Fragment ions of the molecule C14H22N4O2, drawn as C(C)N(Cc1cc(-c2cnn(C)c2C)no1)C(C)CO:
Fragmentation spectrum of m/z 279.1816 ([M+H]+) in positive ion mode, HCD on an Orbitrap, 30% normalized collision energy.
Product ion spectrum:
58.065;11
114.091;2
116.107;100
176.082;8
221.140;5
